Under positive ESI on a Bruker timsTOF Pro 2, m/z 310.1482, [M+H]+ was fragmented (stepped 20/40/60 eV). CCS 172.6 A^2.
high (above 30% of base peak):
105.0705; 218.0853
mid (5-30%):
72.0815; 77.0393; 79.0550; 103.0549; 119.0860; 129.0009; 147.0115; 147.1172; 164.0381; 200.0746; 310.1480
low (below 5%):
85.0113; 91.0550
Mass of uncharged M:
309.1399
Ion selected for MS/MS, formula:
C16H24NO3S+
Peak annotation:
218.0853 C9H16NO3S+; 147.1172 C11H15+; 147.0115 C5H7O3S+; 129.0009 C5H5O2S+; 72.0815 C4H10N+
Assign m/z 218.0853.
C9H16NO3S+
What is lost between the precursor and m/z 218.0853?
C7H8
Do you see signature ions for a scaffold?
77.0393 = phenyl
Neutral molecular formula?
C16H23NO3S
Rings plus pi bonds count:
6
Functional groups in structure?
amide; benzene ring
Elucidated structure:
Cc1ccccc1C(C)(C)CNC(=O)C1CCS(=O)(=O)C1
Identify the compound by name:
N-[2-methyl-2-(2-methylphenyl)propyl]-1,1-dioxo-1lambda6-thiolane-3-carboxamide
